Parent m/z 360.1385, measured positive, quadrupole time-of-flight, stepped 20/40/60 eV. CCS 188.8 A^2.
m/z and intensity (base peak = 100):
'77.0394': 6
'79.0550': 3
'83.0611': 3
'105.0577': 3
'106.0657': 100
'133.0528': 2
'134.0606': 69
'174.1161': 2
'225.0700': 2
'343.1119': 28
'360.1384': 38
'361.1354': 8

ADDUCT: [M+H]+
FORMULA: C18H21N3O3S
GROUPS: amide, secondary amine, sulfonamide, benzene ring, pyrrolidine
SMILES: NC(=O)c1ccc(CNC2CCN(S(=O)(=O)c3ccccc3)C2)cc1
